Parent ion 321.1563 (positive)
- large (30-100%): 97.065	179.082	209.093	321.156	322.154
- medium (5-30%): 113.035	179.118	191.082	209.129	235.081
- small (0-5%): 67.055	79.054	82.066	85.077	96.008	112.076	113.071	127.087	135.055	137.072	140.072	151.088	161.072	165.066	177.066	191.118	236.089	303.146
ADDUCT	[M+H]+
NEUTRAL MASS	320.1485
FORMULA	C15H20N4O4
FRAGMENTS	235.081 C10H11N4O3+, 209.129 C11H17N2O2+, 209.093 C10H13N2O3+, 191.082 C10H11N2O2+, 179.118 C10H15N2O+, 179.082 C9H11N2O2+, 113.035 C4H5N2O2+, 97.065 C6H9O+
GROUPS	amide
SMILES	CC(C)c1noc(C(NC(=O)c2ccon2)C2CCOCC2)n1
INSTRUMENT	Bruker timsTOF Pro 2
COLLISION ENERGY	20 eV
CCS	174.5
